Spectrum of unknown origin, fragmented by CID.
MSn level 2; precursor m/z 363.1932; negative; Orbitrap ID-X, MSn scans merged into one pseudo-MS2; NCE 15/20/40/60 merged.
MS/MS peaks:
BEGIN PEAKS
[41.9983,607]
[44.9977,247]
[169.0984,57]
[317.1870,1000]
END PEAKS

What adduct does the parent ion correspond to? [M+HCOO]-. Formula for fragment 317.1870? C18H25N2O3-. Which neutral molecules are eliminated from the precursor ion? CH2O2 (formic acid from the adduct) to 317.1870. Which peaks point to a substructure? 41.9983 = cyanate. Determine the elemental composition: C18H26N2O3. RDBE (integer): 7. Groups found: phenol; urea; benzene ring; pyrrolidine. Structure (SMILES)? C12(CCOC1)CCN(C(=O)NCCc1cc(C)c(O)c(C)c1)C2.
